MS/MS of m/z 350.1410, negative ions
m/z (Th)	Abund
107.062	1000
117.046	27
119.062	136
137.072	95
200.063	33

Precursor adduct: [M-H]-. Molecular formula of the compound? C19H18FN5O. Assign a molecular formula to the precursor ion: C19H17FN5O-. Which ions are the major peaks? 200.063 C11H7FN3-; 137.072 C7H9N2O-; 119.062 C7H7N2-. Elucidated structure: Cc1cc(F)cc2c(NCC3CCOC3c3ncc[nH]3)c(C#N)cnc12. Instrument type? Bruker timsTOF Pro 2. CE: 40 eV. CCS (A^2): 180.5.
